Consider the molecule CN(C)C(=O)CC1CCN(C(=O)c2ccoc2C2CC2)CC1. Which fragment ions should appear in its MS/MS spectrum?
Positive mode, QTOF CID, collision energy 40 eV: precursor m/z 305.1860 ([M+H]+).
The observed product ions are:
strong (>30%): 79.0556 [C6H7+] 107.0500 [C7H7O+] 135.0447 [C8H7O2+]
medium (5-30%): 77.0397 [C6H5+]
Ion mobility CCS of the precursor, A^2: 172.6
